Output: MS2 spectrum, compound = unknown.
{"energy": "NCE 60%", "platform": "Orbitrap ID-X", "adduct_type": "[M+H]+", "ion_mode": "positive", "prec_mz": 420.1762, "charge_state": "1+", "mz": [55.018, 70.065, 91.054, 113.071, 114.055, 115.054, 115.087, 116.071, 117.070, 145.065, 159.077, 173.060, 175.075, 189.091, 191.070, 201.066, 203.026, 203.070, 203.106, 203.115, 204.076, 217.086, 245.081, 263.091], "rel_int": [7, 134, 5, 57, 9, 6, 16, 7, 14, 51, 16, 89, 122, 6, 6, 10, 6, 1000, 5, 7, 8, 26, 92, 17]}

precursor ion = C20H26N3O7+
fragments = 203.070 C12H11O3+; 175.075 C11H11O2+; 70.065 C4H8N+
formula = C20H25N3O7
rdbe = 10
groups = carboxylic acid; amide; methoxy; urea; benzene ring
smiles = COc1cc2oc(=O)cc(C)c2cc1CCC(=O)NC(CCCNC(N)=O)C(=O)O
name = EiM08-08815
